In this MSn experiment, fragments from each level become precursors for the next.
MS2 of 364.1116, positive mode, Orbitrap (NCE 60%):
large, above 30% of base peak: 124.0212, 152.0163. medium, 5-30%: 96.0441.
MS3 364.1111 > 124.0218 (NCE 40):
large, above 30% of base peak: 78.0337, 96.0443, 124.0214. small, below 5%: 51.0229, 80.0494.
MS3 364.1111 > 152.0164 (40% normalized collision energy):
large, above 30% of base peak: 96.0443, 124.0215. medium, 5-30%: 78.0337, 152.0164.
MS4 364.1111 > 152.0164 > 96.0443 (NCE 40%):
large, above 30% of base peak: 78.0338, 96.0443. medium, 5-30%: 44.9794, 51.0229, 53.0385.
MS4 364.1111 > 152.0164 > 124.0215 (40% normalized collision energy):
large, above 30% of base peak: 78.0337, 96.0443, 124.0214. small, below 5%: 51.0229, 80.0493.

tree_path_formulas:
C20H18N3O2S+ -(C14H12N2O2)-> C6H6NS+
C20H18N3O2S+ -(C13H12N2O)-> C7H6NOS+ -(C2S)-> C5H6NO+
C20H18N3O2S+ -(C13H12N2O)-> C7H6NOS+ -(CO)-> C6H6NS+
1. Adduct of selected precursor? [M+H]+
2. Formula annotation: C20H17N3O2S
3. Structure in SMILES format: O=C(CSc1ccccn1)NN=Cc1cccc(Oc2ccccc2)c1
